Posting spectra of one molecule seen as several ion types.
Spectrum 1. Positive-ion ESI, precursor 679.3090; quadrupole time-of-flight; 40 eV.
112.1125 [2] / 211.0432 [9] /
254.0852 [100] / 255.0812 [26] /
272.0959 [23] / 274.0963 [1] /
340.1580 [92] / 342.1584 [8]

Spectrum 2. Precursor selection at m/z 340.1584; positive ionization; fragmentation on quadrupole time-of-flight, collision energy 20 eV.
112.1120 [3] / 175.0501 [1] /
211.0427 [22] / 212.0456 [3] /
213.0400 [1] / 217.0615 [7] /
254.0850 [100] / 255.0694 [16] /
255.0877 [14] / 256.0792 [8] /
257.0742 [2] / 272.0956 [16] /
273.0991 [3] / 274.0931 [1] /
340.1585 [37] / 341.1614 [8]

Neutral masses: 339.1509 from 679.3090 as [2M+H]+, 339.1511 from 340.1584 as [M+H]+.
State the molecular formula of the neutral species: C17H25NO4S. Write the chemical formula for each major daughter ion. from the [2M+H]+ precursor, 340.1580 C17H26NO4S+; 272.0959 C12H18NO4S+; 254.0852 C12H16NO3S+; 211.0432 C10H11O3S+. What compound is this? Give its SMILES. c1c(C(=O)N2CCOCC2(C)CC)ccc(CC)c1S(C)(=O)=O. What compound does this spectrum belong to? 3-ethyl-4-(4-ethyl-3-methanesulfonylbenzoyl)-3-methylmorpholine.
